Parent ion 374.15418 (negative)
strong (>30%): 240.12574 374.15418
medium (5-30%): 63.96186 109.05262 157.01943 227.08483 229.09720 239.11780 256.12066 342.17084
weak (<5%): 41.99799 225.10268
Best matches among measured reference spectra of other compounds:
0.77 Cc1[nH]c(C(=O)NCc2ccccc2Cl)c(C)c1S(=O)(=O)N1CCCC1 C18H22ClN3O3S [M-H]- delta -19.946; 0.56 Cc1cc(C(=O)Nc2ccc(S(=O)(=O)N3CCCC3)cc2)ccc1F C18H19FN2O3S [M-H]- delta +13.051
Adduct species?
[M-H]-
Formulas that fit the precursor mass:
C17H27F2N3S2 (0.0 ppm), C19H25N3O3S (-0.5 ppm), C12H19F6N7 (+2.2 ppm), C13H28Cl2FN5O2 (+2.8 ppm), C14H20F3N7O2 (-4.3 ppm); 42 CHNOPSFCl formulas within 5 ppm
What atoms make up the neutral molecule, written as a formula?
C19H25N3O3S
Assign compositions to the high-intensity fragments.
240.12574 C15H16N2O-; 239.11780 C15H15N2O-; 157.01943 C6H7NO2S-
Lost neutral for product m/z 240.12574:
C4H8NO2S
Canonical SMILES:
Cc1cccc(NC(=O)c2[nH]c(C)c(S(=O)(=O)N3CCCC3)c2C)c1C
Which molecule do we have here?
N-(2,3-DIMETHYLPHENYL)-3,5-DIMETHYL-4-(PYRROLIDINE-1-SULFONYL)-1H-PYRROLE-2-CARBOXAMIDE
Instrument:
Orbitrap ID-X
CE:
merged NCE 20/60
